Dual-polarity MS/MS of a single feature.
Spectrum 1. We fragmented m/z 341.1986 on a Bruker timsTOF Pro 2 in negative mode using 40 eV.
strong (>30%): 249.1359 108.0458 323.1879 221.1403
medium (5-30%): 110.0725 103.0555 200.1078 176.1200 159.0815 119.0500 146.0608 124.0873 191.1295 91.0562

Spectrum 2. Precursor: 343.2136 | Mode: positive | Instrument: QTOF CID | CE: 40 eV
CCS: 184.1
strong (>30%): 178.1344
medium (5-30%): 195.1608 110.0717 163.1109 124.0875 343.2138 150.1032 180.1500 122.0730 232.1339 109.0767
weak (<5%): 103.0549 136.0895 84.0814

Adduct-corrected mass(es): 342.2059 from 341.1986 as [M-H]-; 342.2063 from 343.2136 as [M+H]+.
What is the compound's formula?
C19H26N4O2
Main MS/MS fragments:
from the [M-H]- precursor, 323.1879 C19H23N4O-, 249.1359 C12H17N4O2-, 221.1403 C11H17N4O-, 110.0725 C5H8N3-, 108.0458 C6H6NO-
Proposed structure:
c1(N2CCCC(NC(=O)C(O)Cc3ccccc3)C2)cc(C)nn1C
